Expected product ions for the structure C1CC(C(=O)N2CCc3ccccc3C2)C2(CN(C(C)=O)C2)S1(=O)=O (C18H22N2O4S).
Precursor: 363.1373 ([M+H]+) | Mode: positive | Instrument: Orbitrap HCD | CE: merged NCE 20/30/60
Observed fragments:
Strong [above 30% of base peak]: [96.0441 [C5H6NO+]	110.0598 [C6H8NO+]	125.0833 [C7H11NO+]	132.0807 [C9H10N+]	134.0963 [C9H12N+]	170.0272 [C7H8NO2S+]	188.0377 [C7H10NO3S+]	363.1369 [C18H23N2O4S+]]
